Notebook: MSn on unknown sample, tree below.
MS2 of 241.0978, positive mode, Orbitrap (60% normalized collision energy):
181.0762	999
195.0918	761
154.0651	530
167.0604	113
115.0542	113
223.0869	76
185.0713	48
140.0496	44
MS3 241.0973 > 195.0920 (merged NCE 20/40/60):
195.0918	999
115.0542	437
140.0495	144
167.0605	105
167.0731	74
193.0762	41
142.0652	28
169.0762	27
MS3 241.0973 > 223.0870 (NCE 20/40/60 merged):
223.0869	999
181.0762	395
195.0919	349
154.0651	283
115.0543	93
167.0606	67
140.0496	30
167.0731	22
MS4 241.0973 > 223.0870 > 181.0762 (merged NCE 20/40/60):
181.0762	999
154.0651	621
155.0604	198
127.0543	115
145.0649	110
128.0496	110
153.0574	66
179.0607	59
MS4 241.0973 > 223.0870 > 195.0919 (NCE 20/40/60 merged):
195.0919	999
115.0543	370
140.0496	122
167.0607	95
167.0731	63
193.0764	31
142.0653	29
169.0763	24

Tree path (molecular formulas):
C14H13N2O2+ -(CH2O2)-> C13H11N2+
C14H13N2O2+ -(H2O)-> C14H11N2O+ -(C2H2O)-> C12H9N2+
C14H13N2O2+ -(H2O)-> C14H11N2O+ -(CO)-> C13H11N2+
Adduct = [M+H]+
Formula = C14H12N2O2
Class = Alkaloids and derivatives > Harmala alkaloids
Np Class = Alkaloids > Tryptophan alkaloids > Carboline alkaloids
Smiles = O=C(O)CCc1nccc2c1[nH]c1ccccc12
Name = 3-(9H-pyrido(3,4-b)indol-1-yl)propanoic acid
